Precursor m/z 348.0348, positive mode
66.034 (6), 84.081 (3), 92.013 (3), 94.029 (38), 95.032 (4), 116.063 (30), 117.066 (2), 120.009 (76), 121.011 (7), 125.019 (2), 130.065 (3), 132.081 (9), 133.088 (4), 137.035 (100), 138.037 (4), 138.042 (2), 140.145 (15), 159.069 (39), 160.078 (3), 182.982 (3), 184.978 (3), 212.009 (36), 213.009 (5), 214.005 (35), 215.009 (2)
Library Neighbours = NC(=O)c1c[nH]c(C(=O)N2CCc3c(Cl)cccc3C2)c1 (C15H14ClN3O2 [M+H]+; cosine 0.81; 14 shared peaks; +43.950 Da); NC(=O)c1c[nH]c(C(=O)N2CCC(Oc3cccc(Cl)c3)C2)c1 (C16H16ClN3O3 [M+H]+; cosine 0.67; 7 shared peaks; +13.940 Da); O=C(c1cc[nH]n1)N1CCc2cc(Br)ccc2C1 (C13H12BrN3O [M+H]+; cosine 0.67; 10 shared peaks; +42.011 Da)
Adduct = [M+H]+
Neutral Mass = 347.0269
Formula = C15H14BrN3O2
Smiles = NC(=O)c1c[nH]c(C(=O)N2CCc3c(Br)cccc3C2)c1
Instrument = Bruker timsTOF Pro 2
Collision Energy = 40 eV
Ccs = 181.0
